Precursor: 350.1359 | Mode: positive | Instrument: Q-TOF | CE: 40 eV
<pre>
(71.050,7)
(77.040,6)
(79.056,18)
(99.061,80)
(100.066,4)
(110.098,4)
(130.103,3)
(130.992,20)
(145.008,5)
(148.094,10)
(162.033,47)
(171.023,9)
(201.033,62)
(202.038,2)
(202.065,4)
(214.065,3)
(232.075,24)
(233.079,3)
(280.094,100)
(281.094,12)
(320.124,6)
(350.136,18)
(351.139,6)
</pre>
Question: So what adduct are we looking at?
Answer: [M+H]+
Question: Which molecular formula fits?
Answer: C14H21F2N3O3S
Question: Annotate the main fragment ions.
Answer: 280.094 C10H16F2N3O2S+; 232.075 C8H14N3O3S+; 201.033 C7H9N2O3S+; 162.033 C4H8N3O2S+; 99.061 C6H8F+
Question: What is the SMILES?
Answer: CN(C1CCC(F)(F)CC1)S(=O)(=O)c1cnn(C2CCOC2)c1
